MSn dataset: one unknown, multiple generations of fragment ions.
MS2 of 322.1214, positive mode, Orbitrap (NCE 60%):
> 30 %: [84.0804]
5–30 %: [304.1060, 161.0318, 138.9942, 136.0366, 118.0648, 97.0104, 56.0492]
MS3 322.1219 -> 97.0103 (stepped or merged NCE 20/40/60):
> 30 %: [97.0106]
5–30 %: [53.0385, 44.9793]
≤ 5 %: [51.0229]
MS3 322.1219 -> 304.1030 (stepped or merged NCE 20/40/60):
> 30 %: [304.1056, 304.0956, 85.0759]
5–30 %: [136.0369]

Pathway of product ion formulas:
C15H20N3O3S+ -(C10H15N3O3)-> C5H5S+
1. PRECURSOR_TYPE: [M+H]+
2. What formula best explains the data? C15H19N3O3S
3. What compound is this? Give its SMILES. Cc1noc(COC2CCCN(C(=O)Cc3ccsc3)C2)n1
